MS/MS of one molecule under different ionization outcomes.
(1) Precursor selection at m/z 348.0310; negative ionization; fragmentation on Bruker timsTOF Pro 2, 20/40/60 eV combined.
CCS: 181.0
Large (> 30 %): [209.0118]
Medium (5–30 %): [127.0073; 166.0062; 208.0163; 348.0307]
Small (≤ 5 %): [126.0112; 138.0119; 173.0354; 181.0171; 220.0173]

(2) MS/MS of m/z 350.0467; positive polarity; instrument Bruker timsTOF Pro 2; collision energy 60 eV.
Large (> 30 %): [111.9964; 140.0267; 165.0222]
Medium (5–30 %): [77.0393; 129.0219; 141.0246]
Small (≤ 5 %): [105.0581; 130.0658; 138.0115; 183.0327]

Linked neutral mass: 349.0383 from 348.0310 as [M-H]-; 349.0394 from 350.0467 as [M+H]+
FORMULA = C16H13Cl2N3O2
FRAGMENTS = from the [M-H]- precursor, 209.0118 C9H6ClN2O2-; 208.0163 C10H7ClNO2-; 181.0171 C8H6ClN2O-; 166.0062 C8H5ClNO-; 127.0073 C5H4ClN2-
SMILES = O=C(Nc1ccc(Cl)cn1)C1CC(=O)N(c2ccccc2Cl)C1
